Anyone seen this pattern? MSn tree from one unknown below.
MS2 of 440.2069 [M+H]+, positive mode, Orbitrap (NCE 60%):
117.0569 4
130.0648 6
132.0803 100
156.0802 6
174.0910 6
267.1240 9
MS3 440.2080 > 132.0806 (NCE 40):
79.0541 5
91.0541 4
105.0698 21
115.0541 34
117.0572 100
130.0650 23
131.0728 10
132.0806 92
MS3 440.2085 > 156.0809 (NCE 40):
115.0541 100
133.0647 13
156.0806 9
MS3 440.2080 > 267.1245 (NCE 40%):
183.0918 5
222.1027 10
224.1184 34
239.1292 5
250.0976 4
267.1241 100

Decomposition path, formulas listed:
C26H26N5O2+ -(C17H16N4O2)-> C9H10N+
C26H26N5O2+ -(C15H16N4O2)-> C11H10N+
C26H26N5O2+ -(C11H11NO)-> C15H15N4O+
- What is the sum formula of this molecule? C26H25N5O2
- Assigned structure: N1(C(C)=O)CCC(NC(=O)c2cc(-c3ccccc3)nc3c2c(C)nn3C)c2ccccc21
